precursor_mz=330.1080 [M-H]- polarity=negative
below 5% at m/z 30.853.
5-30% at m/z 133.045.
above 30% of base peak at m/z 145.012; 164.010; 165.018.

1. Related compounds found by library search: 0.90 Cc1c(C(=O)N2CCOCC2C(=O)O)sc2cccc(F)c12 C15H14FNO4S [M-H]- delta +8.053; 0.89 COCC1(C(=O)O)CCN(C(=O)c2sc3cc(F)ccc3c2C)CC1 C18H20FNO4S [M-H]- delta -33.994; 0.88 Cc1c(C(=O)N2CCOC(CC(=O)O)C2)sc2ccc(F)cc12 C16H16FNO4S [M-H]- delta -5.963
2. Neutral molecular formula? C17H18FN3OS
3. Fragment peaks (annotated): 165.018 C9H6FS-, 164.010 C9H5FS-, 145.012 C9H5S-
4. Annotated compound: 4-fluoro-3-methyl-N-[3-(2-methyl-1H-imidazol-1-yl)propyl]-1-benzothiophene-2-carboxamide
5. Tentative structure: Cc1c(C(=O)NCCCn2ccnc2C)sc2cccc(F)c12
6. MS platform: Bruker timsTOF Pro 2
7. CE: 60 eV
8. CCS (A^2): 202.7
